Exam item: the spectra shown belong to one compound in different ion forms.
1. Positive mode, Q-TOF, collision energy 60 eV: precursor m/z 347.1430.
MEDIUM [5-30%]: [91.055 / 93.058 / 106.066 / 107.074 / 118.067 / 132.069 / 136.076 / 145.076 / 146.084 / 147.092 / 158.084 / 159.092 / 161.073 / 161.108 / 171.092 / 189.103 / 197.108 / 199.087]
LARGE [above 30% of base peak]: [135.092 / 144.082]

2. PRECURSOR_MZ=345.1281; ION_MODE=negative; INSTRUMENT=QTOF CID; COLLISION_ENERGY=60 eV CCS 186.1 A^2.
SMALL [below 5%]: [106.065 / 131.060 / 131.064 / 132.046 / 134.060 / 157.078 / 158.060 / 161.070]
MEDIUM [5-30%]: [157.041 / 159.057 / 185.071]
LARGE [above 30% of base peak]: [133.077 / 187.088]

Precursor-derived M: 346.1357 from 347.1430 as [M+H]+; 346.1354 from 345.1281 as [M-H]-.
- Deduce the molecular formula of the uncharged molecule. C18H22N2O3S
- Annotated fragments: from the [M-H]- precursor, 187.088 C11H11N2O-, 185.071 C11H9N2O-, 159.057 C9H7N2O-, 157.041 C9H5N2O-, 133.077 C8H9N2-
- Molecule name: N-[3-(1,1-dioxo-1lambda6,2-thiazolidin-2-yl)-4-methylphenyl]bicyclo[2.2.1]hept-5-ene-2-carboxamide
- Putative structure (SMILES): C1=CC2CC1C(C(=O)Nc1ccc(C)c(N3CCCS3(=O)=O)c1)C2
